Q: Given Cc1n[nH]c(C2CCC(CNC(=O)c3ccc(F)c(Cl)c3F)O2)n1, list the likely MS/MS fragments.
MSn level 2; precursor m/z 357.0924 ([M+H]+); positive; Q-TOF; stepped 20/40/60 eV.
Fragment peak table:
big peaks, above 30% of base peak: m/z 357.0930 [C15H16ClF2N4O2+]	174.9772 [C7H2ClF2O+]	148.0878
mid-size peaks, 5-30%: m/z 339.0830 [C15H14ClF2N4O+]	166.0983	146.9815 [C6H2ClF2+]	136.0878	122.0721
small peaks, below 5%: m/z 112.0512	110.0719	107.0609 [C6H7N2+]	96.9843	80.0499 [C5H6N+]
CCS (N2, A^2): 179.2
